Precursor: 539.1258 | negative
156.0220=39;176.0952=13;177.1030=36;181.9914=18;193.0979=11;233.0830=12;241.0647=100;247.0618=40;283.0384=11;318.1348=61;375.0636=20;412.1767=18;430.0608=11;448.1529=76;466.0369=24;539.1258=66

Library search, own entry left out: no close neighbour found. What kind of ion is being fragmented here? [M-H]-. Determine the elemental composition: C25H25ClN6O4S. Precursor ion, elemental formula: C25H24ClN6O4S-. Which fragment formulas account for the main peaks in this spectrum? 466.0369 C21H13ClN5O4S-; 430.0608 C21H12N5O4S-; 233.0830 C14H9N4-; 181.9914 C7H4NO3S-; 177.1030 C10H13N2O-; 156.0220 C7H7ClNO-. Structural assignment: COc1ccc(Cl)c(Nc2nc3ccccc3nc2NS(=O)(=O)c2cccc(NC(=O)C(C)(C)N)c2)c1. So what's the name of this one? Pilaralisib. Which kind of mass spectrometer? Orbitrap ID-X. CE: NCE 45.
